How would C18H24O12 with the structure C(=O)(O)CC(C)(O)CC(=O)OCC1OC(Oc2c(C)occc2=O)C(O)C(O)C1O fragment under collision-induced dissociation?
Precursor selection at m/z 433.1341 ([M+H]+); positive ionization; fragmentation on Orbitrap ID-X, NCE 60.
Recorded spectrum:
"43.018","3"
"69.033","4"
"81.033","5"
"85.028","8"
"97.028","5"
"99.044","8"
"103.039","4"
"127.039","100"
